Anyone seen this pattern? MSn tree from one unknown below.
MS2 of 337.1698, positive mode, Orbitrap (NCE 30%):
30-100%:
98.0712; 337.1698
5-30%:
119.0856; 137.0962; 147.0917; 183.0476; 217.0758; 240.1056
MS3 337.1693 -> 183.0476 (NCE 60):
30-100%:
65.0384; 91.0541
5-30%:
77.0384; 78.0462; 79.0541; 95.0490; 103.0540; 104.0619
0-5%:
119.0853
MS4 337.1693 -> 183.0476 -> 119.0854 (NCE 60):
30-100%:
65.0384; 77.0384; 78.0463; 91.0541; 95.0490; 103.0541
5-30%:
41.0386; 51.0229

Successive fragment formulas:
C16H25N4O2S+ -(C7H14N4)-> C9H11O2S+ -(O2S)-> C9H11+
- Give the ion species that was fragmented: [M+H]+
- Molecular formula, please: C16H24N4O2S
- Identify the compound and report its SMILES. Cc1cc(C)c(S(=O)(=O)NCC(C)n2nc(C)nc2C)c(C)c1
